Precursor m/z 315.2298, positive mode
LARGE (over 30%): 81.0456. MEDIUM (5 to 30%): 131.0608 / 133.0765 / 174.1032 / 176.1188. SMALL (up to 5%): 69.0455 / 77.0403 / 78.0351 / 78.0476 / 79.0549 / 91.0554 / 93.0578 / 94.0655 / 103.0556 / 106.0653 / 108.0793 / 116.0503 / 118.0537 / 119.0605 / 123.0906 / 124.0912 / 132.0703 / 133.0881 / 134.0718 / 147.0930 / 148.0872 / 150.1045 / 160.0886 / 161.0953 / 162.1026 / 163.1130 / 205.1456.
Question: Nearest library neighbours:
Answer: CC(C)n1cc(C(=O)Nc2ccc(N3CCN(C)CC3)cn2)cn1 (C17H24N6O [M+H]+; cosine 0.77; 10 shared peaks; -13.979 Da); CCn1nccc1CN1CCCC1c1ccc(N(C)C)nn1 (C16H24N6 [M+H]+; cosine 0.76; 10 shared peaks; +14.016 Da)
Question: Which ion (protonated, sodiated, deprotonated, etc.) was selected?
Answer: [M+H]+
Question: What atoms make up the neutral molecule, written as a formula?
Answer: C17H26N6
Question: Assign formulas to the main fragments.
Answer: 176.1188 C10H14N3+, 133.0765 C8H9N2+, 81.0456 C4H5N2+
Question: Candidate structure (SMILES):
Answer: CC(C)n1cncc1CN1CCCC1c1ccc(N(C)C)nn1
Question: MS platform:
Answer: Bruker timsTOF Pro 2
Question: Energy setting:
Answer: 60 eV
Question: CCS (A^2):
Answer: 260.7
